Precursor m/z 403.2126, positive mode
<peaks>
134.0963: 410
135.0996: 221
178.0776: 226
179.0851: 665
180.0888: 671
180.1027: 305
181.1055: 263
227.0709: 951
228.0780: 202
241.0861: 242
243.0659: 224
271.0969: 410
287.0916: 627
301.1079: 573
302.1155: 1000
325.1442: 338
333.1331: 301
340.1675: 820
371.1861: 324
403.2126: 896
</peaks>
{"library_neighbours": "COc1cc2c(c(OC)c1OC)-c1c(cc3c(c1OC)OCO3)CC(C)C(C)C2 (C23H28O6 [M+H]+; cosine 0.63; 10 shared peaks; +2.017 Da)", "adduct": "[M+H]+", "neutral_mass": "402.2042", "formula": "C23H30O6", "fragments": "340.1675 C21H24O4+, 302.1155 C17H18O5+, 301.1079 C17H17O5+, 287.0916 C16H15O5+, 271.0969 C16H15O4+", "np_class": "Shikimates and Phenylpropanoids / Lignans", "groups": "phenol, methoxy, benzene ring", "name": "Schisanhenol", "smiles": "COc1cc2c(c(OC)c1OC)-c1c(cc(OC)c(OC)c1O)CC(C)C(C)C2", "instrument": "Orbitrap ID-X", "collision_energy": "merged NCE 20/30/60"}
